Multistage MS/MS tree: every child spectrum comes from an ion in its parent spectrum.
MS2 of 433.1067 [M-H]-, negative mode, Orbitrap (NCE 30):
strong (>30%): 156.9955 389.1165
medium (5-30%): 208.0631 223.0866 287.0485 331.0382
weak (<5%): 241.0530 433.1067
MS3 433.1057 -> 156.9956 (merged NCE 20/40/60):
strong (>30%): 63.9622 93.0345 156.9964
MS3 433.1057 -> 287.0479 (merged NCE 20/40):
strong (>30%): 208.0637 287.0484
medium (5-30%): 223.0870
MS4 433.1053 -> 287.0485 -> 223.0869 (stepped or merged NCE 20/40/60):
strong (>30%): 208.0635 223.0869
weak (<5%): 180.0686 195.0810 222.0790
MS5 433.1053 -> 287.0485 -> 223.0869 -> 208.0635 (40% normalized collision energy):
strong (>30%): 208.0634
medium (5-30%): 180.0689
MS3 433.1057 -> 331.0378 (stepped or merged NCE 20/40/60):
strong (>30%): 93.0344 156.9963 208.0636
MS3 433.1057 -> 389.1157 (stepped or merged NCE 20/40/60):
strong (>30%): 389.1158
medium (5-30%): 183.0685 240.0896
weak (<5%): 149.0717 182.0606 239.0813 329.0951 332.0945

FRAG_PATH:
C20H21N2O7S- -(C14H16N2O4)-> C6H5O3S-
C20H21N2O7S- -(C6H10O4)-> C14H11N2O3S-
C20H21N2O7S- -(C5H10O2)-> C15H11N2O5S-
C20H21N2O7S- -(CO2)-> C19H21N2O5S-
Formula	C20H22N2O7S
Class	Benzene and substituted derivatives / Benzoic acids and derivatives
Smiles	CC(C)(C)C(=O)Oc1ccc(S(=O)(=O)Nc2ccccc2C(=O)NCC(=O)O)cc1
Name	Sivelestat
